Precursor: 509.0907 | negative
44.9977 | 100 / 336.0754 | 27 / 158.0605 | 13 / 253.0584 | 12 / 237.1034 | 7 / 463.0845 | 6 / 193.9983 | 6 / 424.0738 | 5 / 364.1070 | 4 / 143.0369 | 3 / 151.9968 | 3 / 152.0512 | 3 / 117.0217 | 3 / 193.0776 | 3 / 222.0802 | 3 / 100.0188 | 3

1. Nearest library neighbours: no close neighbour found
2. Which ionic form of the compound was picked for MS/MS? [M+HCOO]-
3. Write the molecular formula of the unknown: C21H16F4N4O2S
4. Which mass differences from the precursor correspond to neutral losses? CH2O2 (formic acid from the adduct) to 463.0845
5. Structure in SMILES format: CNC(=O)c1ccc(N2C(=S)N(c3ccc(C#N)c(C(F)(F)F)c3)C(=O)C2(C)C)cc1F
6. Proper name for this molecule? Enzalutamide
7. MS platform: Orbitrap ID-X, MSn scans merged into one pseudo-MS2
8. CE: merged NCE 15/20/40/60
